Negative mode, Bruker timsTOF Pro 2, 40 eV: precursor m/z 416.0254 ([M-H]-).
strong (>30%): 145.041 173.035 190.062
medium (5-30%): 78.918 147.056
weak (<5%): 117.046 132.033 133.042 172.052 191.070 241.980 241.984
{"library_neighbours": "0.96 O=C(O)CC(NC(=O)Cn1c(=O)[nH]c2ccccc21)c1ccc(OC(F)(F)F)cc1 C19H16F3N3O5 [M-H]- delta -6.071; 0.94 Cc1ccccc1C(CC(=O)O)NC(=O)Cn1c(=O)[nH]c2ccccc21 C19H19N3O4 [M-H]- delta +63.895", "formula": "C18H16BrN3O4", "groups": "carboxylic acid; amide; benzene ring; imidazole; aryl bromide", "name": "3-(4-bromophenyl)-3-[2-(2-oxo-2,3-dihydro-1H-1,3-benzodiazol-1-yl)acetamido]propanoic acid", "smiles": "c1cc(C(CC(=O)O)NC(=O)Cn2c(=O)[nH]c3ccccc32)ccc1Br"}
